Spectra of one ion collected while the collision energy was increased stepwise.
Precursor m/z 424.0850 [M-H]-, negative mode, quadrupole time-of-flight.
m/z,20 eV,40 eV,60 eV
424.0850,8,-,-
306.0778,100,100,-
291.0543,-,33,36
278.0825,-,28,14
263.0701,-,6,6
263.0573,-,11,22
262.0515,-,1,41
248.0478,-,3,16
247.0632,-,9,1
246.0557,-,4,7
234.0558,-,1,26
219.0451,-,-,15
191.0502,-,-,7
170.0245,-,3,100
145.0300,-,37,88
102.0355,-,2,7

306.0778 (C18H12NO4-) is most intense at low collision energy but is overtaken by 170.0245 (C10H4NO2-) at high collision energy.
Note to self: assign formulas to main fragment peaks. 306.0778 C18H12NO4-, 291.0543 C17H9NO4-, 278.0825 C17H12NO3-, 262.0515 C16H8NO3-, 234.0558 C15H8NO2-, 219.0451 C15H7O2-, 170.0245 C10H4NO2-, 145.0300 C9H5O2-. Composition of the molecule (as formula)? C22H19NO6S. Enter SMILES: c1(C2c3c(oc4ccccc4c3=O)C(=O)N2C2CCS(=O)(=O)C2)cccc(OC)c1.
